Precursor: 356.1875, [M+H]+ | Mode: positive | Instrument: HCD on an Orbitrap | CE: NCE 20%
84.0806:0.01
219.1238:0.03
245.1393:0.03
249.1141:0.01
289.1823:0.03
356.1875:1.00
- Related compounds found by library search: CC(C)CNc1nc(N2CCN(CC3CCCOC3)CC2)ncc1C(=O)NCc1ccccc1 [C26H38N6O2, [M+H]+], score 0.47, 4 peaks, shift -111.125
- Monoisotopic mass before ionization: 355.1808
- Which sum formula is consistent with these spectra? C19H22FN5O
- MS2 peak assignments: 245.1393 C13H17N4O+, 219.1238 C11H15N4O+
- Tentative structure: N#CC1C(=O)NC(N2CCN(c3ccccc3F)CC2)=NC12CCCC2
